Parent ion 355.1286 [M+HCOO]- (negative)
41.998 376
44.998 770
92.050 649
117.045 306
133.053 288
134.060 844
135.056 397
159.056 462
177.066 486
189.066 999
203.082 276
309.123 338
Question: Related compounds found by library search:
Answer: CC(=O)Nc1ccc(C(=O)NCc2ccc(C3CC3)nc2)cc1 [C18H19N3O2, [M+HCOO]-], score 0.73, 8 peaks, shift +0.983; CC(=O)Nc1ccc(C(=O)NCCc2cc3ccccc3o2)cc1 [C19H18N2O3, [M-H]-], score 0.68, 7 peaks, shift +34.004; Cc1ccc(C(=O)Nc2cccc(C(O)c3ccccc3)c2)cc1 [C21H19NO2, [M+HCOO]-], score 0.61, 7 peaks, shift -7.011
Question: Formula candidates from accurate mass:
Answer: C18H21ClF2 (+1.3 ppm), C8H19ClF4N6 (+2.6 ppm), C18H18N2O3 (-4.3 ppm); 23 CHNOPSFCl formulas within 5 ppm
Question: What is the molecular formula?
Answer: C18H18N2O3
Question: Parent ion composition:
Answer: C19H19N2O5-
Question: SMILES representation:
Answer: CC(=O)Nc1ccc(C(=O)NCC2COc3ccccc32)cc1
Question: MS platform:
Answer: Orbitrap ID-X
Question: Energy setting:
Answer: 60% (normalized)
